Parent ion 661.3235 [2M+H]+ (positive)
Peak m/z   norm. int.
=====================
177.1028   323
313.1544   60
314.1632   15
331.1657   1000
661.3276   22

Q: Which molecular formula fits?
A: C18H22N2O4
Q: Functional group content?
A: carboxylic acid, amide, lactam, benzene ring
Q: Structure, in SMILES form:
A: O=C(CC1(C(=O)O)CCCC1)Nc1cccc(N2CCCC2=O)c1
Q: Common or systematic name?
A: 1-({[3-(2-oxopyrrolidin-1-yl)phenyl]carbamoyl}methyl)cyclopentane-1-carboxylic acid
Q: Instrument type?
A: Bruker timsTOF Pro 2
Q: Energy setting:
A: 20 eV
Q: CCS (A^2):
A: 247.1
